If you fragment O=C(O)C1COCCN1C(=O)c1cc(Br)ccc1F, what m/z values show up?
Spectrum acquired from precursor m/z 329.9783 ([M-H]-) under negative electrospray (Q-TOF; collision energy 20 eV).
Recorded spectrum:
**tall [>30%]** 78.9185, 172.9407, 216.9302, 235.9711, 265.9819
**medium [5-30%]** 221.9554, 329.9784
**short [<5%]** 170.9450
